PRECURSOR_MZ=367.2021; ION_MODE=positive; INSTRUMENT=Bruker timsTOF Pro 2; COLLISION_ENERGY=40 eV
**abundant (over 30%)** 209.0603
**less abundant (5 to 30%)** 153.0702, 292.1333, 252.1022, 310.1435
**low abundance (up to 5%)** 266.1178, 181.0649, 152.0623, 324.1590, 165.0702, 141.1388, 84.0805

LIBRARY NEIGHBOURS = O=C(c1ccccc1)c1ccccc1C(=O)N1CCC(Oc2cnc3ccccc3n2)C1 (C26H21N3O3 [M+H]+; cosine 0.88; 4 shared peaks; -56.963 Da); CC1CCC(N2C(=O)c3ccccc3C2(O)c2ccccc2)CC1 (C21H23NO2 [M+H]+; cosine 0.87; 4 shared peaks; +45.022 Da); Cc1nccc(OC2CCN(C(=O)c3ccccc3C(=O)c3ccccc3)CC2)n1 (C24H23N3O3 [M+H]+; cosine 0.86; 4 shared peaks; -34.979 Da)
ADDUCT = [M+H]+
FORMULA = C22H26N2O3
FRAGMENTS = 310.1435 C19H20NO3+; 292.1333 C19H18NO2+; 252.1022 C16H14NO2+; 209.0603 C14H9O2+; 153.0702 C12H9+
SMILES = Cc1c(C(=O)N2CCN(CC(C)O)C(C)C2)oc2c1ccc1ccccc12
